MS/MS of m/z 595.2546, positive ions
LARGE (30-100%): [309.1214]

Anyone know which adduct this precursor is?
[2M+Na]+
Monoisotopic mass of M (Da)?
286.1317
Formula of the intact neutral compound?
C16H18N2O3
Give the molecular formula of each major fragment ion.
309.1214 C16H18N2NaO3+
Instrument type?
Bruker timsTOF Pro 2
CE:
40 eV
Collision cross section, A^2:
231.6
